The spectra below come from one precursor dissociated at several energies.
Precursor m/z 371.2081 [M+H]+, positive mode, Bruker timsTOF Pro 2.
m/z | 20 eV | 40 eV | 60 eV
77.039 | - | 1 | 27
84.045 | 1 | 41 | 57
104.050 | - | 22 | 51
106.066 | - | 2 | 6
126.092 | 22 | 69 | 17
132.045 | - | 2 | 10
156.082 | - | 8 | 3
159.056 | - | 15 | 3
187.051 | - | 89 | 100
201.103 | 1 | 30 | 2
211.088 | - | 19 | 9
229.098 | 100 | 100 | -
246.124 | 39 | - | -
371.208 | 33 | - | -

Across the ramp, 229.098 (C13H13N2O2+) is the base peak at the low end and 187.051 (C10H7N2O2+) at the high end.
fragments	246.124 C13H16N3O2+; 229.098 C13H13N2O2+; 211.088 C13H11N2O+; 201.103 C12H13N2O+; 187.051 C10H7N2O2+; 159.056 C9H7N2O+; 126.092 C7H12NO+; 84.045 C4H6NO+
formula	C20H26N4O3
smiles	CCCOc1cn(-c2ccccc2)nc1C(=O)NC1CC(=O)N(C(C)C)C1
